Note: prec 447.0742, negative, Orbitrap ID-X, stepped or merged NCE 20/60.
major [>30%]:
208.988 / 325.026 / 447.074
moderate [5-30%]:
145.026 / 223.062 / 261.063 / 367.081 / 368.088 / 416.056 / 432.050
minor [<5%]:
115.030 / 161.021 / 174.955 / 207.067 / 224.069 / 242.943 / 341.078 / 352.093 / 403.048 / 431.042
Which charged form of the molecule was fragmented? [M-H]-. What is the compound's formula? C20H15F3N4O3S. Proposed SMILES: COc1ccc2nc(-c3ccc(NS(=O)(=O)c4cccc(C(F)(F)F)c4)cc3)cn2n1.
